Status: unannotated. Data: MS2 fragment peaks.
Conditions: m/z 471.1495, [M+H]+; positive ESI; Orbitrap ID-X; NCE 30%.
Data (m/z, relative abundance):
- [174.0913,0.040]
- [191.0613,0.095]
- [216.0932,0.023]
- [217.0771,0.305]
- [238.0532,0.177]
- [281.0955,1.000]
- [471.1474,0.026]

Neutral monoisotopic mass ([M+H]+): 471.1495 - 1.0073 = 470.1422 Da
176 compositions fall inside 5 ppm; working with C23H23FN4O4S (-0.4 ppm; RDBE 14).
Subformula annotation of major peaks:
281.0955 C13H17N2O3S+, loss of C10H7FN2O
238.0532 C11H12NO3S+, loss of C12H12FN3O
217.0771 C12H10FN2O+, loss of C11H14N2O3S
191.0613 C10H8FN2O+, loss of C13H16N2O3S
Structural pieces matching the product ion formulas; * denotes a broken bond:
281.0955 *CCNC(=O)c1ccc(S(=O)(=O)N2CCCC2)cc1
238.0532 *C(=O)c1ccc(S(=O)(=O)N2CCCC2)cc1
217.0771 *CCn1nc(-c2ccc(F)cc2)ccc1=O
191.0613 *n1nc(-c2ccc(F)cc2)ccc1=O
Assigned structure c1(-c2ccc(F)cc2)ccc(=O)n(CCNC(=O)c2ccc(S(=O)(=O)N3CCCC3)cc2)n1; molecular formula C23H23FN4O4S.
